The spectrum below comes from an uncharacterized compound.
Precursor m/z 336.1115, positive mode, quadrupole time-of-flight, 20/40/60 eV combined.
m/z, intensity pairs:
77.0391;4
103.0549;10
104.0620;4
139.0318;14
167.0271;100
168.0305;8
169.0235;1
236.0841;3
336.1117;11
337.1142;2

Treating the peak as [M+H]+ leaves a neutral of 336.1115 - 1.0073 = 335.1042 Da.
Accurate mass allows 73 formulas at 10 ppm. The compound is C16H18ClN3O3 (+1.7 ppm, 9 rings plus double bonds).
Working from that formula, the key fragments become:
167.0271 C9H8ClO+, loss of C7H11N3O2
139.0318 C8H8Cl+, loss of C8H11N3O3
103.0549 C8H7+, loss of C8H12ClN3O3
77.0391 C6H5+, loss of C10H14ClN3O3; phenyl
Which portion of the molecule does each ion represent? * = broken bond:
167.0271 *C(=O)c1cc(C)c(C)cc1Cl
139.0318 *c1cc(C)c(C)cc1Cl
103.0549 *c1cc(C)c(C)cc1*
Record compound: 2-chloro-4,5-dimethyl-N-[(3S,4S)-4-(1H-pyrazol-4-yloxy)oxolan-3-yl]benzamide [C16H18ClN3O3] Cc1cc(Cl)c(C(=O)NC2COCC2Oc2cn[nH]c2)cc1C
